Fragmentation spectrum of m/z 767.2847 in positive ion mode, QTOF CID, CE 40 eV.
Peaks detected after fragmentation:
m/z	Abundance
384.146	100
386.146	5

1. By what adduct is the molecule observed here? [2M+H]+
2. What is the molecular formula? C21H22ClN3O2
3. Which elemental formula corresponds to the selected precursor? C42H45Cl2N6O4+
4. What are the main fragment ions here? 384.146 C21H23ClN3O2+
